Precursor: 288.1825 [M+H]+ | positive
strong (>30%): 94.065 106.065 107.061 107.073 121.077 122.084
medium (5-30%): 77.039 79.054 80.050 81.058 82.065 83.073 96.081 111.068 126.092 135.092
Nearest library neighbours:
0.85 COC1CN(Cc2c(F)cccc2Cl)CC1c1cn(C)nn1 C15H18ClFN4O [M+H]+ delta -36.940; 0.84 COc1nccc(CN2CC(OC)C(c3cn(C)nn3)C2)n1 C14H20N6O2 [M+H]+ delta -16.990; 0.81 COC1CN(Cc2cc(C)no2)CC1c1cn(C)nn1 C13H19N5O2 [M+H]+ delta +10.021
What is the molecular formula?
C15H21N5O
Identify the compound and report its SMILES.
COC1CN(Cc2ccncc2C)CC1c1cn(C)nn1
Instrument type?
Bruker timsTOF Pro 2
Energy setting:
40 eV
Collision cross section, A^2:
167.2
